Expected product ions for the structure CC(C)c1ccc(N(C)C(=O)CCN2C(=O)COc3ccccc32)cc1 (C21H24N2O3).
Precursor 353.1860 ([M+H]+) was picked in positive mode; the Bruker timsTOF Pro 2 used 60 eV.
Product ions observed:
134.0607;100  107.0496;29  77.0389;20  79.0548;12  106.0654;10  120.0812;7  162.0555;5  150.0554;4  91.0548;3  108.0811;3  162.0924;2
Collision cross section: 189.0
